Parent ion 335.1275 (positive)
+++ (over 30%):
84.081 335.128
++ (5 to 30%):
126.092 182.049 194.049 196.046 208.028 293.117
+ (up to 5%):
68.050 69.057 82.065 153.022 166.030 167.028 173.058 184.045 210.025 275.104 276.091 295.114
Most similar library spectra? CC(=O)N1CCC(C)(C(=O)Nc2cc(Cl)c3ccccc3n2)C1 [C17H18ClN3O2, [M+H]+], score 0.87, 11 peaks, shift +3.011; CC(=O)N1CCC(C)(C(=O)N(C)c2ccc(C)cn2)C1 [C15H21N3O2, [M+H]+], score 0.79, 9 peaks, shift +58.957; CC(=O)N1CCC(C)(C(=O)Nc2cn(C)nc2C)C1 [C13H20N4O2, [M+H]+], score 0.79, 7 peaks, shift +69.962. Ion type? [M+H]+. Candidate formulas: C16H19ClN4O2 (+1.7 ppm), C13H25ClF2O3S (+6.4 ppm), C8H20F2N6O4S (-9.7 ppm); 76 CHNOPSFCl formulas within 10 ppm. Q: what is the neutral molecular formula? C16H19ClN4O2. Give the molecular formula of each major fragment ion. 293.117 C14H18ClN4O+, 208.028 C9H7ClN3O+, 194.049 C9H9ClN3+, 182.049 C8H9ClN3+, 126.092 C7H12NO+, 84.081 C5H10N+, 82.065 C5H8N+. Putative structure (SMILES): CC(=O)N1CCC(C)(C(=O)Nc2nc3cccc(Cl)c3n2C)C1. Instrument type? Bruker timsTOF Pro 2. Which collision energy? stepped 20/40/60 eV. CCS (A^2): 173.5.
